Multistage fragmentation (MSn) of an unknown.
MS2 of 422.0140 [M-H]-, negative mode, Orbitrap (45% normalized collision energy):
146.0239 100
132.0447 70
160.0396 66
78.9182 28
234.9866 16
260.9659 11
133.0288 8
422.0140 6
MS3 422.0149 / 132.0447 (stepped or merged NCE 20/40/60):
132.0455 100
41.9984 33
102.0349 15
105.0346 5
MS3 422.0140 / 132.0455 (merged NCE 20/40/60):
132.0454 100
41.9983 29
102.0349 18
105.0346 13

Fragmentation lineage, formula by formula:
C20H13BrN3O3-, minus C12H7BrN2O2 gives C8H6NO-
C20H13BrN3O3-, minus C12H7BrN2O2 gives C8H6NO-
1. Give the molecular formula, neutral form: C20H14BrN3O3
2. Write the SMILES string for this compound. Cc1cc(NC(=O)CN2C(=O)c3ccccc3C2=O)c2cc(Br)ccc2n1
